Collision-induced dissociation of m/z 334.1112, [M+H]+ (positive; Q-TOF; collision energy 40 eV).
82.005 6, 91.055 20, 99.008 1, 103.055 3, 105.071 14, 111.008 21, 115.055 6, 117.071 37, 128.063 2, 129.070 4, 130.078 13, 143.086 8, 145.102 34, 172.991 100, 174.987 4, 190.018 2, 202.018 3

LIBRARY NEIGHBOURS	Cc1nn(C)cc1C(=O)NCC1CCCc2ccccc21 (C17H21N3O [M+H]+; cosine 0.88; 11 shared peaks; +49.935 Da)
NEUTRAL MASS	333.1035
CANDIDATE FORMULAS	C17H19NO4S (+1.3 ppm), C9H23N3O6S2 (+3.3 ppm), C15H16FN5OS (-6.1 ppm); 67 CHNOPSFCl formulas within 10 ppm
FORMULA	C17H19NO4S
DIAGNOSTIC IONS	91.055 = benzyl/tropylium
RDBE	9
SMILES	CC1C(c2ccccc2)CCN1C(=O)c1ccc(S(C)(=O)=O)o1
